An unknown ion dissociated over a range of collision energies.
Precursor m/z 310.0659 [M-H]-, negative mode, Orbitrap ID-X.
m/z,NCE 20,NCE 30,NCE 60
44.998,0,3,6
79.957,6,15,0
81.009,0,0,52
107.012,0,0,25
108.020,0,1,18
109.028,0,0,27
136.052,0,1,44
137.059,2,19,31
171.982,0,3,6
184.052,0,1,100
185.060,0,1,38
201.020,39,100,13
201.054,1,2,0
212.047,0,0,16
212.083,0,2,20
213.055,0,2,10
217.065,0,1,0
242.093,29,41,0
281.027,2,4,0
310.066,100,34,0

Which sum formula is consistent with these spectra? C13H14FN3O3S. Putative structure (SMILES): CCOc1ncc(NS(=O)(=O)Cc2ccccc2F)cn1.
